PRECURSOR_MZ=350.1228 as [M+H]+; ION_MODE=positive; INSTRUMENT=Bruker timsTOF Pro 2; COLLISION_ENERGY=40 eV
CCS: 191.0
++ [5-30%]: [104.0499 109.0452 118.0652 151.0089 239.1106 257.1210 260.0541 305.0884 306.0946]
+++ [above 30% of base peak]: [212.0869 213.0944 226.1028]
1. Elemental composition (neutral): C18H20FNO3S
2. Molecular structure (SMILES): CCS(=O)(=O)c1ccc(N2CCOC(c3cccc(F)c3)C2)cc1
